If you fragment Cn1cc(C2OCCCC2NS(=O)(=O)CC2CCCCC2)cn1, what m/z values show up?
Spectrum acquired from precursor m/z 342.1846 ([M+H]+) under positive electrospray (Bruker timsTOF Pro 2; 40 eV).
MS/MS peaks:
95.061 : 0.37 = C5H7N2+; 98.061 : 0.84 = C5H8NO+; 109.077 : 0.11 = C6H9N2+; 136.088 : 0.25 = C7H10N3+; 137.072 : 0.20 = C7H9N2O+
137.096 : 0.58; 165.103 : 1.00 = C9H13N2O+; 181.122 : 0.18
Collision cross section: 184.0
